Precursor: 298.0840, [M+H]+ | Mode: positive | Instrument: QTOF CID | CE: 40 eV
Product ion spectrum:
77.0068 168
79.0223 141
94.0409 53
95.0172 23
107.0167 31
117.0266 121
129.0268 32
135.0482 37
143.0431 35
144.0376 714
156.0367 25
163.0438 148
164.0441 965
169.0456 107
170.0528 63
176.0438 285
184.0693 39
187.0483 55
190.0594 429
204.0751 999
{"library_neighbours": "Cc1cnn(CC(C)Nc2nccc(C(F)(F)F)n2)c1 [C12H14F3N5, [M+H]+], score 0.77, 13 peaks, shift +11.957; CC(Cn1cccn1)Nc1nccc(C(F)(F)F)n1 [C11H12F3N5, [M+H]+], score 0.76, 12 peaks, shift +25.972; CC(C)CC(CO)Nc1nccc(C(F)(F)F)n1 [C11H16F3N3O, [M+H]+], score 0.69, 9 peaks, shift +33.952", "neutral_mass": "297.0759", "candidate_formulas": "C10H14F3N3O2S (+2.8 ppm), C10H9F2N7O2 (-6.2 ppm), C12H12F5NO2 (-7.1 ppm); 42 CHNOPSFCl formulas within 10 ppm", "formula": "C10H14F3N3O2S", "fragments": "204.0751 C8H9F3N3+; 190.0594 C7H7F3N3+; 187.0483 C8H6F3N2+; 176.0438 C6H5F3N3+; 170.0528 C7H6F2N3+; 164.0441 C5H5F3N3+; 79.0223 C2H7OS+; 77.0068 C2H5OS+", "name": "N-[1-(ethanesulfonyl)propan-2-yl]-4-(trifluoromethyl)pyrimidin-2-amine", "smiles": "CCS(=O)(=O)CC(C)Nc1nccc(C(F)(F)F)n1"}
